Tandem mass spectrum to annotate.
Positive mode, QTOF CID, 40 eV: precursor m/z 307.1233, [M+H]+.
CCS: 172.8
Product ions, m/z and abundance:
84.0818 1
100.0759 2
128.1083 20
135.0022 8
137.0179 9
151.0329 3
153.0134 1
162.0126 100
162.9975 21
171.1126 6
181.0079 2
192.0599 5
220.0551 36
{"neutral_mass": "306.1150", "fragments": "220.0551 C10H10N3OS+; 162.9975 C7H3N2OS+; 162.0126 C7H4N3S+", "formula": "C14H18N4O2S", "rdbe": "8", "smiles": "CC(CN1CCOCC1)NC(=O)c1nc2cccnc2s1"}
